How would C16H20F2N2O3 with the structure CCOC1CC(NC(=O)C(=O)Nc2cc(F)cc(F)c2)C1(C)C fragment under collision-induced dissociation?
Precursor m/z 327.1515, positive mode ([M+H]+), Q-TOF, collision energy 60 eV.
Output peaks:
128.0311:1.00(C6H4F2N+) 79.0543:0.97(C6H7+) 81.0701:0.85(C6H9+) 81.0577:0.46(C5H7N+) 113.0208:0.45(C6H3F2+) 101.0200:0.41 80.0496:0.38(C5H6N+) 77.0386:0.36(C6H5+) 130.0472:0.23(C6H6F2N+) 96.0804:0.18(C6H10N+) 82.0657:0.15(C5H8N+) 110.0402:0.11(C6H5FN+)
